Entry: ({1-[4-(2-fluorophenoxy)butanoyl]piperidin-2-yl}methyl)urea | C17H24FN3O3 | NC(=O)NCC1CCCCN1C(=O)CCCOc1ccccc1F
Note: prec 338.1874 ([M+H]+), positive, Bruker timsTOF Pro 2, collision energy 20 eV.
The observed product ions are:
# TALL [>30%]
141.1029,209.1289,321.1616
# MEDIUM [5-30%]
158.1296,181.0664,278.1563,295.1818
# SHORT [<5%]
112.0223,115.1235,140.1189,338.1884
